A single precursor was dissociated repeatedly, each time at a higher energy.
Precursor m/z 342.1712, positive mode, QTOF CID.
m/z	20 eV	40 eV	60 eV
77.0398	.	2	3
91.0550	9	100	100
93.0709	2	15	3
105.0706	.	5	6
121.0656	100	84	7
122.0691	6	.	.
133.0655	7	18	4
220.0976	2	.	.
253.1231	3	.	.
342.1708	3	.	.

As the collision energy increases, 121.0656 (C8H9O+) gives way to 91.0550 (C7H7+) as the dominant ion.
PRECURSOR_TYPE: [M+H]+
Which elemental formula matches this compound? C20H23NO4
Give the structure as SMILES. COc1ccccc1CN(CCO)C(=O)C1OCCc2ccccc21
